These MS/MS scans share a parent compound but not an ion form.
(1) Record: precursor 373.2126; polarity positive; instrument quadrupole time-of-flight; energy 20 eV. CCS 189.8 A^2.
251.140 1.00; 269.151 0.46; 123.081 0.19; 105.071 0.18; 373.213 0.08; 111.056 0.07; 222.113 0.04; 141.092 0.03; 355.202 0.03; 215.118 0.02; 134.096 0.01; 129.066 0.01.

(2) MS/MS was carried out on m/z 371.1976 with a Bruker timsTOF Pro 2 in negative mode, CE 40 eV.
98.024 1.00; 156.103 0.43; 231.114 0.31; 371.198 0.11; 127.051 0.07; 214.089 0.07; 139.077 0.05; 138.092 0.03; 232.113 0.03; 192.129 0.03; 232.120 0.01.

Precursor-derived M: 372.2053 from 373.2126 as [M+H]+; 372.2049 from 371.1976 as [M-H]-.
1. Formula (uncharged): C21H28N2O4
2. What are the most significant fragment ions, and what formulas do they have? from the [M-H]- precursor, 231.114 C13H15N2O2-; 214.089 C13H12NO2-; 156.103 C8H14NO2-; 127.051 C5H7N2O2-; 98.024 C4H4NO2-
3. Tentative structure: CC(c1ccccc1)N1CC(C(=O)NC2CCCCCC2C(=O)O)CC1=O
